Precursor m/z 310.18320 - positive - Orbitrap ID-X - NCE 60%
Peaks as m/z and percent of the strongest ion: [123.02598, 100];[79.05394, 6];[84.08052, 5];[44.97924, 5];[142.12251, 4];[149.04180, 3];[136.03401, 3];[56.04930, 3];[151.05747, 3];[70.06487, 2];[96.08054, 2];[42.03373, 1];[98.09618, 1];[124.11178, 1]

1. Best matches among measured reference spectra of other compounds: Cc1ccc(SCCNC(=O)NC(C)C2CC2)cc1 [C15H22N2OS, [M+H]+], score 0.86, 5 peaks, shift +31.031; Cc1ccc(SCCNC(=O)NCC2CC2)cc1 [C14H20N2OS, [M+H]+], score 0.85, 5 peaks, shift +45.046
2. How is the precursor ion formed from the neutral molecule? [M+H]+
3. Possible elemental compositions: C17H27NO2S (-1.1 ppm), C15H21F2N5 (-1.9 ppm), C14H25F2NO4 (+2.5 ppm), C14H28FNO3S (-4.8 ppm); 8 CHNOPSFCl formulas within 5 ppm
4. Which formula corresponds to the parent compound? C17H27NO2S
5. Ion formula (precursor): C17H28NO2S+
6. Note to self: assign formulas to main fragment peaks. 149.04180 C9H9S+, 142.12251 C8H16NO+, 123.02598 C7H7S+, 84.08052 C5H10N+, 79.05394 C6H7+, 44.97924 CHS+
7. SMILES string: Cc1ccc(SCCOCCN2CC(C)OC(C)C2)cc1
